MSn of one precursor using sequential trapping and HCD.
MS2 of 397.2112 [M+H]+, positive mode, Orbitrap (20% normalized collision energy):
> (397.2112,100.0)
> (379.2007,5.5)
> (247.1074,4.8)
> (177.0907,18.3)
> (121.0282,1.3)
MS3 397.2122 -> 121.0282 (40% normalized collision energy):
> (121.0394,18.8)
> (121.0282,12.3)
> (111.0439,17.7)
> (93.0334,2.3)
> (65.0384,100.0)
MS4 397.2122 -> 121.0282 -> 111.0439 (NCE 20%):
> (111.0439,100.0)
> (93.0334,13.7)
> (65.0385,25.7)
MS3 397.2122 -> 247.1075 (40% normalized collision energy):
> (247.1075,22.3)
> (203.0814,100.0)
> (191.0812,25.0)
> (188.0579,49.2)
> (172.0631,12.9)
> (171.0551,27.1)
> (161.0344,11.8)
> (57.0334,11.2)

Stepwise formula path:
C23H29N2O4+ -(C16H24N2O2)-> C7H5O2+
C23H29N2O4+ -(C10H14O)-> C13H15N2O3+
FORMULA	C23H28N2O4
SMILES	CCCCOc1ccc(C(=O)Nc2ccc(OC)c(N3CCCCC3=O)c2)cc1
